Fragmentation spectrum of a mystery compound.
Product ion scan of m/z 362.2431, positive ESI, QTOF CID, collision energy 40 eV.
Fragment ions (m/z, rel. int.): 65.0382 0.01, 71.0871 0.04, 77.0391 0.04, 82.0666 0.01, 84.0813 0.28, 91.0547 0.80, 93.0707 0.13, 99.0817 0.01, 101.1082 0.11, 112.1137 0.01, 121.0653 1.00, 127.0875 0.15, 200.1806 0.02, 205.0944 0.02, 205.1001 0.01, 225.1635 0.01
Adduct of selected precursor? [M+H]+. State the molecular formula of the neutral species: C20H31N3O3. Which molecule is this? 3-[1-(2-ethylbutanoyl)piperidin-4-yl]-1-[(2-methoxyphenyl)methyl]urea. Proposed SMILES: CCC(CC)C(=O)N1CCC(NC(=O)NCc2ccccc2OC)CC1.
